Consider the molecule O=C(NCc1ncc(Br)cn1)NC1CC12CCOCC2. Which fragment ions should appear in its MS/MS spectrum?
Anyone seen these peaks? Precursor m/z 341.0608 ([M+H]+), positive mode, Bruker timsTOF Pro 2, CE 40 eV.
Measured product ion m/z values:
**INTENSE (> 30 %)** 170.9554 [C5H4BrN2+],187.9816 [C5H7BrN3+]
**MODERATE (5–30 %)** 111.0808 [C7H11O+],213.9610 [C6H5BrN3O+],158.9555 [C4H4BrN2+],109.0638 [C7H9O+],128.1075 [C7H14NO+],143.9443,81.0699 [C6H9+],92.0373 [C5H4N2+]
